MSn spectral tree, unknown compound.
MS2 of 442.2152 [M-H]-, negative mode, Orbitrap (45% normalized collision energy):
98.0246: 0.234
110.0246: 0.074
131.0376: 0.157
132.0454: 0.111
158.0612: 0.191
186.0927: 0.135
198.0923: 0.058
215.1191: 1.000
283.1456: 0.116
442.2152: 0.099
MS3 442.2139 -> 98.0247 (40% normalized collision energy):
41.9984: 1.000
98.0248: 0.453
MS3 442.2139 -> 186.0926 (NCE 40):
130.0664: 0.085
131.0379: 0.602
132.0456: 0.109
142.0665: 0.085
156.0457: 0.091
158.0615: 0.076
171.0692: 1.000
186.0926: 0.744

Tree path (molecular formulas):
C27H28N3O3- -(C23H24N2O)-> C4H4NO2-
C27H28N3O3- -(C15H16N2O2)-> C12H12NO-
Question: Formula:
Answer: C27H29N3O3
Question: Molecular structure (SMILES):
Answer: O=C1Nc2ccccc2C1C1CCN(C(=O)C2CC(=O)N(c3ccc4c(c3)CCC4)C2)CC1
